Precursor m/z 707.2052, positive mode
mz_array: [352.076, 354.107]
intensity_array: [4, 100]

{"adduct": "[2M+H]+", "formula": "C16H14F3N3O3", "fragments": "354.107 C16H15F3N3O3+", "instrument": "Bruker timsTOF Pro 2", "collision_energy": "20 eV", "ccs": "249.9"}
